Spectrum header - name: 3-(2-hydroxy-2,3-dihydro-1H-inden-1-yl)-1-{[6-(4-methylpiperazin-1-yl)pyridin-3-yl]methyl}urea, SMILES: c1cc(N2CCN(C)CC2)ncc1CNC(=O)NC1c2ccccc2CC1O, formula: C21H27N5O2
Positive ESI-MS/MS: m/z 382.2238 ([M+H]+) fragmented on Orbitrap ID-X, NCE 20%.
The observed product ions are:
> 190.134, 1000
> 178.134, 561
> 382.224, 105
> 233.140, 87
> 121.076, 24
> 176.082, 24
> 250.167, 21
